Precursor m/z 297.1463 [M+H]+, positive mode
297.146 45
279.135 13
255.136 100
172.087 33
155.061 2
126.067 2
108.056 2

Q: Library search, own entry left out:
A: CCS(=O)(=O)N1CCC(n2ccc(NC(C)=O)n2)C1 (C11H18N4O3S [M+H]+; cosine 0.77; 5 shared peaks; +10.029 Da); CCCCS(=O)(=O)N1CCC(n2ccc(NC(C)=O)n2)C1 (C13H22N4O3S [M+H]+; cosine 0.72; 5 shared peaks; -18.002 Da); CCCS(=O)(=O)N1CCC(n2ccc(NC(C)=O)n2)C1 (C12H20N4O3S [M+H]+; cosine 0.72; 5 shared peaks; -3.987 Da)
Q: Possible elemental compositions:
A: C15H16N6O (+1.6 ppm), C11H21FN2O6 (+2.2 ppm), C15H24N2S2 (+3.1 ppm), C17H22F2S (-6.8 ppm), C17H25ClS (+8.4 ppm); 30 CHNOPSFCl formulas within 10 ppm
Q: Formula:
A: C15H16N6O
Q: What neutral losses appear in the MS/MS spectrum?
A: H2O (water) to 279.135, C2H2O (ketene) to 255.136
Q: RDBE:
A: 11
Q: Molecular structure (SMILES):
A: CC(=O)Nc1ccn(C2CCN(c3ncccc3C#N)C2)n1
Q: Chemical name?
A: N-{1-[1-(3-cyanopyridin-2-yl)pyrrolidin-3-yl]-1H-pyrazol-3-yl}acetamide
Q: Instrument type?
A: Bruker timsTOF Pro 2
Q: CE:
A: 20 eV
Q: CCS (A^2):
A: 164.6
